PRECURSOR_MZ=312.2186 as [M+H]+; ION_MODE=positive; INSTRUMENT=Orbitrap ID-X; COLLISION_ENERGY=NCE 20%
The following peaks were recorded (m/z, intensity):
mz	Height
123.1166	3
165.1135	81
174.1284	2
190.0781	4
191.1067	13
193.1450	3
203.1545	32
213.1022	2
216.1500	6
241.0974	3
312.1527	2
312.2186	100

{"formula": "C18H25N5", "precursor_ion": "C18H26N5+", "fragments": "165.1135 C8H13N4+", "smiles": "CCNc1ccnc(N2CCN(CCc3ccccc3)CC2)n1"}
